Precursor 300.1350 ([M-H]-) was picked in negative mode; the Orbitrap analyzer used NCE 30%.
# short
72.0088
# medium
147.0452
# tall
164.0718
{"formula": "C16H19N3O3", "smiles": "Cc1n[nH]c(C)c1CC(=O)NC(Cc1ccccc1)C(=O)O"}
